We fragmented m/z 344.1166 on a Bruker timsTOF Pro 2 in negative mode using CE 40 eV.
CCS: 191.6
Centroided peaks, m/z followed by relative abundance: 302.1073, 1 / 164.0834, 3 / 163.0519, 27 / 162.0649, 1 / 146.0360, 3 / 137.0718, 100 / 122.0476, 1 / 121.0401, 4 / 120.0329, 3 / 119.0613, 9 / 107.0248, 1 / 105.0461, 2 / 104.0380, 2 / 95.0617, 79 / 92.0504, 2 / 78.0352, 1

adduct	[M-H]-
precursor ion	C18H19ClN3O2-
fragments	163.0519 C8H7N2O2-; 137.0718 C7H9N2O-; 121.0401 C6H5N2O-; 119.0613 C7H7N2-; 95.0617 C5H7N2-
formula	C18H20ClN3O2
smiles	CC(=O)Nc1c[nH]c(C)c1C(=O)NC1CC(c2cccc(Cl)c2)C1
